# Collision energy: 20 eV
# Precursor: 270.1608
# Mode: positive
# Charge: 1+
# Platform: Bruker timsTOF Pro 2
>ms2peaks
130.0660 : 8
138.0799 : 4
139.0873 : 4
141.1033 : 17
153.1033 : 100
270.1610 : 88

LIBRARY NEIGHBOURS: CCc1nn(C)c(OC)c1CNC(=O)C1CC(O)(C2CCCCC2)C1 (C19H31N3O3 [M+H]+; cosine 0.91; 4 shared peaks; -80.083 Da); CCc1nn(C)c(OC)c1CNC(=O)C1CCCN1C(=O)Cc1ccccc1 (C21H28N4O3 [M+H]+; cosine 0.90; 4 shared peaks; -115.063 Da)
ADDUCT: [M+H]+
CANDIDATE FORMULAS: C16H19N3O (+2.6 ppm), C14H24NO2P (-3.5 ppm), C15H24ClNO (-4.2 ppm), C13H23N3OS (-9.9 ppm); 12 CHNOPSFCl formulas within 10 ppm
FORMULA: C16H19N3O
SMILES: C#Cc1cccc(NCc2c(CC)nn(C)c2OC)c1
